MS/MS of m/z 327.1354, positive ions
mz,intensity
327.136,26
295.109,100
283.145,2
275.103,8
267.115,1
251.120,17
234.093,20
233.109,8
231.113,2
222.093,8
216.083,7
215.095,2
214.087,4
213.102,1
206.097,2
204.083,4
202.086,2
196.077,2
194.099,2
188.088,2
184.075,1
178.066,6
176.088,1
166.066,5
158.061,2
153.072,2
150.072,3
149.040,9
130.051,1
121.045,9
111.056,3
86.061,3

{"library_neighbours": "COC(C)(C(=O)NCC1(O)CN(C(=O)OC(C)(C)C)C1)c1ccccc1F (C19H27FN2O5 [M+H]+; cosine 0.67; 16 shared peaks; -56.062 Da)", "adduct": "[M+H]+", "formula": "C18H18N2O4", "precursor_ion": "C18H19N2O4+", "smiles": "Cc1ccn(CC(=O)N2CCc3ccccc3C2C(=O)O)c(=O)c1", "instrument": "Bruker timsTOF Pro 2", "collision_energy": "20 eV", "ccs": "171.7"}
